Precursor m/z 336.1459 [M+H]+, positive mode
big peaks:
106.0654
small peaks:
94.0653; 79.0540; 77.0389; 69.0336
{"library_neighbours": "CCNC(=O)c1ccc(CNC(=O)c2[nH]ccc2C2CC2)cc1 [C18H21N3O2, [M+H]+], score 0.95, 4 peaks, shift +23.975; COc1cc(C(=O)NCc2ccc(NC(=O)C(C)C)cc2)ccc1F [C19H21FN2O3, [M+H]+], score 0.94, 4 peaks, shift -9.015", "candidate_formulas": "C18H17N5O2 (+1.2 ppm), C13H18ClN9 (+3.7 ppm), C15H27ClNO3P (-9.2 ppm); 49 CHNOPSFCl formulas within 10 ppm", "formula": "C18H17N5O2", "smiles": "O=C(NCc1ccc(NC(=O)C2CC2)cc1)c1ccc2[nH]nnc2c1", "instrument": "Bruker timsTOF Pro 2", "collision_energy": "60 eV", "ccs": "176.8"}
